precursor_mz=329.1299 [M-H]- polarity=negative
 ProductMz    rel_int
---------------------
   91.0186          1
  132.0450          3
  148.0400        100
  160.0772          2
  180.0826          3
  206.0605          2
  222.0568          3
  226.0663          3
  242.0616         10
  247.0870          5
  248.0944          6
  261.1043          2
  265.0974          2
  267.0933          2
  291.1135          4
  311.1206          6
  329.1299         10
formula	C18H19FN2O3
precursor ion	C18H18FN2O3-
neutral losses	H2O (water) to 311.1206
smiles	Cc1ccc(O)c(NC(=O)c2ccc(N3CCOCC3)c(F)c2)c1
instrument	Bruker timsTOF Pro 2
collision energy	40 eV
ccs	258.6
